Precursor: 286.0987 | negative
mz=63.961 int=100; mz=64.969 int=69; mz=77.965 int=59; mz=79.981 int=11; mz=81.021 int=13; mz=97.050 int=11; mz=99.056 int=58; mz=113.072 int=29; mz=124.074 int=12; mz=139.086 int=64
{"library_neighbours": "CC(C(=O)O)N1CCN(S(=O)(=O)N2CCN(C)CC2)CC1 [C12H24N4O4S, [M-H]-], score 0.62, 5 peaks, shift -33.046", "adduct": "[M-H]-", "formula": "C10H17N5O3S", "fragments": "139.086 C7H11N2O-, 64.969 HO2S-, 63.961 O2S-", "name": "1-methyl-N-[2-oxo-1-(propan-2-yl)pyrrolidin-3-yl]-1H-1,2,3-triazole-5-sulfonamide", "smiles": "CC(C)N1CCC(NS(=O)(=O)c2cnnn2C)C1=O", "instrument": "Bruker timsTOF Pro 2", "collision_energy": "60 eV", "ccs": "164.2"}
